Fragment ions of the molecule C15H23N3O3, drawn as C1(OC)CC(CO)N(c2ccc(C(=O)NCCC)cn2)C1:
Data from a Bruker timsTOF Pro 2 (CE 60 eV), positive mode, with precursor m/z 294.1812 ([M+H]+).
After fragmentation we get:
{78.0337, 1000} [C5H4N+], {117.0454, 469} [C7H5N2+], {119.0608, 874} [C7H7N2+], {121.0403, 538} [C6H5N2O+], {131.0609, 595} [C8H7N2+], {132.0702, 510} [C8H8N2+], {147.0556, 538} [C8H7N2O+], {157.0764, 479} [C10H9N2+], {158.0819, 619}, {162.0667, 481} [C8H8N3O+], {204.1130, 872} [C11H14N3O+]
